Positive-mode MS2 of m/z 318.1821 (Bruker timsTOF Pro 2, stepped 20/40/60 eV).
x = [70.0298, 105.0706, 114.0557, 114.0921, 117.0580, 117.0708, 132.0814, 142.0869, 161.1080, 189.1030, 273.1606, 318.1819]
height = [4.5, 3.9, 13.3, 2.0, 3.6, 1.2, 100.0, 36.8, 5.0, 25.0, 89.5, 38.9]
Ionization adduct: [M+H]+. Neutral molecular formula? C17H23N3O3. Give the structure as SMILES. NC(=O)C1c2ccccc2CCN1CCC(=O)N1CCOCC1.
